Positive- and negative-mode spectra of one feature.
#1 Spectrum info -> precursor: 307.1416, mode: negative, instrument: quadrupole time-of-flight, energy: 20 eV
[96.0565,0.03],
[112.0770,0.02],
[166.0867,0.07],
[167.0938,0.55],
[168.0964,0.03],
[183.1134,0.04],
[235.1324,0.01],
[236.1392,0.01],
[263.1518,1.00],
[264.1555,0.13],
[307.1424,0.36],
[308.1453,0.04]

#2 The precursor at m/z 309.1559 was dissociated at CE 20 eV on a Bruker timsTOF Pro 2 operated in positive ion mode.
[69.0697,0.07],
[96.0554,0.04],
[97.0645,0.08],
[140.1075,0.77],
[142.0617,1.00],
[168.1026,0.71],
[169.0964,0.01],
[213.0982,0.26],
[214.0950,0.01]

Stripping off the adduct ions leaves 308.1489 from 307.1416 as [M-H]-; 308.1486 from 309.1559 as [M+H]+.
Q: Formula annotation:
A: C14H20N4O4
Q: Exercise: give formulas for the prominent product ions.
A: from the [M-H]- precursor, 263.1518 C13H19N4O2-; 183.1134 C9H15N2O2-; 167.0938 C7H11N4O-; 166.0867 C9H12NO2-
Q: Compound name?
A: 2-{4-[2-(cyclopentylformamido)propanamido]-1H-pyrazol-1-yl}acetic acid
Q: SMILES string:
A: CC(NC(=O)C1CCCC1)C(=O)Nc1cnn(CC(=O)O)c1
